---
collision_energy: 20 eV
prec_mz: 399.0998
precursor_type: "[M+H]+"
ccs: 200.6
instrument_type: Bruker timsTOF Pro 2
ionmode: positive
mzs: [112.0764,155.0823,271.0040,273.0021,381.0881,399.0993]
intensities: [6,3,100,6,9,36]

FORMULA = C18H17F3N2O3S
SMILES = CC1(CNC(=O)c2ccc(-c3ccc(OC(F)(F)F)cc3)s2)CCC(=O)N1
